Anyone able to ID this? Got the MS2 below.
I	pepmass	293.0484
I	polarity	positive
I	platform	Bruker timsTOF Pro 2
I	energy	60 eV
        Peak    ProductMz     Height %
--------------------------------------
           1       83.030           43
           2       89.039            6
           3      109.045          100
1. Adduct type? [M+H]+
2. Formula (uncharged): C10H8F4N4S
3. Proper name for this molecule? 5-{[(3-fluorophenyl)methyl]sulfanyl}-1-(2,2,2-trifluoroethyl)-1H-1,2,3,4-tetrazole
4. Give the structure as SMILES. Fc1cccc(CSc2nnnn2CC(F)(F)F)c1
